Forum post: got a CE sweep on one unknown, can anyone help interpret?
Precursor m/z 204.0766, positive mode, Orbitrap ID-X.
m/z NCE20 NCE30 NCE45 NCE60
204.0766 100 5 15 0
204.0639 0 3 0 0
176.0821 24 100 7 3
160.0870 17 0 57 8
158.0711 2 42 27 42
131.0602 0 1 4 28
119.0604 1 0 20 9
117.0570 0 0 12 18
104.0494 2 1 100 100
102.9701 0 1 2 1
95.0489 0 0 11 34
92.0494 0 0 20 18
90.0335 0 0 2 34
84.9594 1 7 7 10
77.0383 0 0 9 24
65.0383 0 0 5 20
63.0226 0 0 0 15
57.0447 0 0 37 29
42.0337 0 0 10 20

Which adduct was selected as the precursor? [M+H]+. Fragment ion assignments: 176.0821 C9H10N3O+, 160.0870 C9H10N3+, 158.0711 C9H8N3+, 95.0489 C6H7O+, 77.0383 C6H5+. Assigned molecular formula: C10H9N3O2. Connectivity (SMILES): Cn1cnc(-c2ccc(C(=O)O)cc2)n1.
